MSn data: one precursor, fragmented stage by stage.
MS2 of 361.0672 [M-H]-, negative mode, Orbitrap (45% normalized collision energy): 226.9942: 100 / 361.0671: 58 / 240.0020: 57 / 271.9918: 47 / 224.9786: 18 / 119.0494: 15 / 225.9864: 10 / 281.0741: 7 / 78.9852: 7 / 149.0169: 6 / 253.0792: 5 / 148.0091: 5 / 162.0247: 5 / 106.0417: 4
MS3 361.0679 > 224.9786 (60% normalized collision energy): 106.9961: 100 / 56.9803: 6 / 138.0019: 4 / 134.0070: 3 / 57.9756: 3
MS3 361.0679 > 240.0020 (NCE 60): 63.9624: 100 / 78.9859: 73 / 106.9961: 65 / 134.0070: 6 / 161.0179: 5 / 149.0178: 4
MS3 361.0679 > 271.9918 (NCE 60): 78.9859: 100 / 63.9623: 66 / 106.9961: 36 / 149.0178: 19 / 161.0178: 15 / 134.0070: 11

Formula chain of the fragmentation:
C17H17N2O3S2- -(C9H12O)-> C8H5N2O2S2-
C17H17N2O3S2- -(C8H9O)-> C9H8N2O2S2-
FORMULA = C17H18N2O3S2
SMILES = COc1ccc(CCNc2nc3c(S(C)(=O)=O)cccc3s2)cc1
